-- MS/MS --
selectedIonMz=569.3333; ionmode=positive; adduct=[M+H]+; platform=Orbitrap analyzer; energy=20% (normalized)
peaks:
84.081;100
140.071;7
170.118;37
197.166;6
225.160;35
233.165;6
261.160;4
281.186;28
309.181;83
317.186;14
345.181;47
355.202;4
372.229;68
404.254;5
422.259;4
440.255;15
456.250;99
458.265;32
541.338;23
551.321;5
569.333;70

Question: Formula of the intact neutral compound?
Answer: C31H44N4O6
Question: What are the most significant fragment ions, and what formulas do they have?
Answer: 541.338 C30H45N4O5+; 458.265 C25H36N3O5+; 456.250 C25H34N3O5+; 440.255 C25H34N3O4+; 84.081 C5H10N+
Question: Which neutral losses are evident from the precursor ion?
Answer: CO (carbon monoxide) to 541.338
Question: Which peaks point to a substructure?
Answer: 84.081 = tetrahydropyridinium (piperidine type)
Question: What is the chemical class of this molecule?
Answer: Amino acids, peptides, and analogues
Question: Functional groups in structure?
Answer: lactam, ketone, benzene ring, piperidine, epoxide
Question: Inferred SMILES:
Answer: CC(C)CC1NC(=O)C(Cc2ccccc2)NC(=O)C(CCCCCC(=O)C2CO2)NC(=O)C2CCCCN2C1=O
